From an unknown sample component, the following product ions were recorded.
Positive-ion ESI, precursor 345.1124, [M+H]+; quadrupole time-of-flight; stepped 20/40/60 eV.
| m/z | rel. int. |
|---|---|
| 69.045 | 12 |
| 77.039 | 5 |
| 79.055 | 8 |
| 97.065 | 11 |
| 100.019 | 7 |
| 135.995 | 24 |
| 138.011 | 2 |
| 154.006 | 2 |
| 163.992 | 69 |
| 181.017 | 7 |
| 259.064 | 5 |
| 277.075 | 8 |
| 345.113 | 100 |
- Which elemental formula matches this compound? C17H17ClN4O2
- Connectivity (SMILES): N#Cc1ccc(C(=O)NC2CC(Cn3ccnc3)CC2O)cc1Cl
- Compound: rac-3-chloro-4-cyano-N-[(1R,2R)-2-hydroxy-4-[(1H-imidazol-1-yl)methyl]cyclopentyl]benzamide
